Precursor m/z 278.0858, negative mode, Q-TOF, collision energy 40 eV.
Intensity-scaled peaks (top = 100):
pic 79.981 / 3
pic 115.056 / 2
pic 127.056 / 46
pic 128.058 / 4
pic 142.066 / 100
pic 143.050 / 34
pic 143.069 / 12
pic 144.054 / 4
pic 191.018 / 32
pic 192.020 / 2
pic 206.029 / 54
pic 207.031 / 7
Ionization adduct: [M-H]-
neutral_monoisotopic_mass: 279.0929
Write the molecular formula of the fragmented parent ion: C14H16NO3S-
Assigned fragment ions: 206.029 C10H8NO2S-, 191.018 C10H7O2S-, 127.056 C10H7-
What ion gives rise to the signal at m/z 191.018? C10H7O2S-
Assign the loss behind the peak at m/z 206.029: C4H8O
State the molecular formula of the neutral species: C14H17NO3S
Rings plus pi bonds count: 7
Groups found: alcohol, sulfonamide, benzene ring
What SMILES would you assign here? CCC(CO)NS(=O)(=O)c1ccc2ccccc2c1
